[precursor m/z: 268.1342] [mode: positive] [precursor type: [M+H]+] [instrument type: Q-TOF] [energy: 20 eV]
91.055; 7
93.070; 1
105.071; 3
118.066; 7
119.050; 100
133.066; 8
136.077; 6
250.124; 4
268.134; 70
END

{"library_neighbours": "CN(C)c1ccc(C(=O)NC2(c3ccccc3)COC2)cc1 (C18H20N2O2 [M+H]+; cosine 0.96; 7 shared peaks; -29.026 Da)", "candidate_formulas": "C11H23Cl2N3 (+0.1 ppm), C9H19ClFN5O (+2.6 ppm), C17H17NO2 (+3.7 ppm), C7H15F2N7O2 (+5.2 ppm), C9H22ClN5S (-5.7 ppm); 17 CHNOPSFCl formulas within 10 ppm", "formula": "C17H17NO2", "neutral_losses": "H2O (water) to 250.124", "rdbe": "10", "smiles": "Cc1ccc(C(=O)NC2(c3ccccc3)COC2)cc1", "name": "4-methyl-N-(3-phenyloxetan-3-yl)benzamide"}
